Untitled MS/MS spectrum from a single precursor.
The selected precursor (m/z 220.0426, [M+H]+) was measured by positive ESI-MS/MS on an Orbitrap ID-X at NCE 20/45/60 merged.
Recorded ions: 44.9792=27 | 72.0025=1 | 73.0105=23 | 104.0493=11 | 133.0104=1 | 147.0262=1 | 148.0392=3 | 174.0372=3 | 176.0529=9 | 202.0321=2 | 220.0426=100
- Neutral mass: 219.0354
- Parent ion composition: C11H10NO2S+
- Identify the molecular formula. C11H9NO2S
- How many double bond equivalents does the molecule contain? 8
- Give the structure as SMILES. Cc1csc(-c2ccc(C(=O)O)cc2)n1
